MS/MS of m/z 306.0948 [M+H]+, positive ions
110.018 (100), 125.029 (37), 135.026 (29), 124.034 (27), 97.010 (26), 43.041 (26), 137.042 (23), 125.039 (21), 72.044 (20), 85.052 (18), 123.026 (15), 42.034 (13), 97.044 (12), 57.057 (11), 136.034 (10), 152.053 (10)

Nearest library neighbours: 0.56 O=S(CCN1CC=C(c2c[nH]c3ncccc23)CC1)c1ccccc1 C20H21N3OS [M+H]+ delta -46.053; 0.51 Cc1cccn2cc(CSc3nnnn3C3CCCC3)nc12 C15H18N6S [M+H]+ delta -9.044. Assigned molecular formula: C16H16FNO2S. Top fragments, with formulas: 135.026 C8H7S+; 125.029 C6H7NS+; 124.034 C7H8S+; 110.018 C6H6S+; 97.010 C5H5S+. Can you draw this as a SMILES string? c1(OCC(=O)N2CCC(c3ccsc3)C2)ccc(F)cc1. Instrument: Orbitrap ID-X. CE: 60% (normalized).
